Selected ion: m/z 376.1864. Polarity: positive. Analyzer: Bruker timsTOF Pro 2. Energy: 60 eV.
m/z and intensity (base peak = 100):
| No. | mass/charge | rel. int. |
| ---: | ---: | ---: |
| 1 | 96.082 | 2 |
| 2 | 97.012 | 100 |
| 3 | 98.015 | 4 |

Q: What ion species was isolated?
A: [M+H]+
Q: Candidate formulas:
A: C20H26FN3OS (+2.8 ppm), C19H28ClF2NO2 (+3.9 ppm), C13H31FN3O4PS (+9.1 ppm), C25H26ClN (+10.0 ppm); 72 CHNOPSFCl formulas within 10 ppm
Q: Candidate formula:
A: C20H26FN3OS
Q: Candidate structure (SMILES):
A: O=C(NCCc1ccccc1F)NCC1CCCN(Cc2cccs2)C1
Q: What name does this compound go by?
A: 3-[2-(2-fluorophenyl)ethyl]-1-({1-[(thiophen-2-yl)methyl]piperidin-3-yl}methyl)urea
